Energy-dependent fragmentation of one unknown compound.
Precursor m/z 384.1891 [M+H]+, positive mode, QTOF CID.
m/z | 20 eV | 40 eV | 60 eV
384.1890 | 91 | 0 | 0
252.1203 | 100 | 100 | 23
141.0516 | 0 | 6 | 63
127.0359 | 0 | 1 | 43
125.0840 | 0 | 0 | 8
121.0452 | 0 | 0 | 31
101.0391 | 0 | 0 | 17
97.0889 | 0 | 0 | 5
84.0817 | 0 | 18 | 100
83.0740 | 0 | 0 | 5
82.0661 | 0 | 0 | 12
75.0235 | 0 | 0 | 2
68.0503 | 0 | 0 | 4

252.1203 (C14H16F2NO+) is most intense at low collision energy but is overtaken by 84.0817 (C5H10N+) at high collision energy.
1. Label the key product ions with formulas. 252.1203 C14H16F2NO+; 141.0516 C8H7F2+; 127.0359 C7H5F2+; 121.0452 C8H6F+; 101.0391 C8H5+; 84.0817 C5H10N+; 82.0661 C5H8N+
2. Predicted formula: C22H23F2N3O
3. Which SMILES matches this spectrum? Cc1nc2ccccc2n1CC1CCCN1C(=O)CCc1cc(F)ccc1F
